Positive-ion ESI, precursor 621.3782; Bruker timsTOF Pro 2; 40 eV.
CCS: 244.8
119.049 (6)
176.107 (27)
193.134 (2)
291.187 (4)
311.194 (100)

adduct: [2M+H]+
formula: C17H24F2N2O
precursor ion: C34H49F4N4O2+
fragments: 291.187 C17H24FN2O+, 176.107 C11H14NO+, 119.049 C8H7O+
smiles: CCCNC(=O)c1cccc(CNC2CC(CF)(CF)C2)c1
name: 3-({[3,3-bis(fluoromethyl)cyclobutyl]amino}methyl)-N-propylbenzamide
